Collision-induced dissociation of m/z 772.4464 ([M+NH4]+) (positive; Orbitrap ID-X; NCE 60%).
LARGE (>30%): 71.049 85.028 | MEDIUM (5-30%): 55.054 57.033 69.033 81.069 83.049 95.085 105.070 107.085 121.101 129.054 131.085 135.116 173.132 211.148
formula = C39H62O14
groups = ketone, alcohol, glycoside, steroid-type tetracycle
smiles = CC1CCC2(OC1)OC1CC3C4CC(=O)C5CC(OC6OC(CO)C(O)C(O)C6OC6OC(C)C(O)C(O)C6O)CCC5(C)C4CCC3(C)C1(O)C2C
name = 25(R)-3
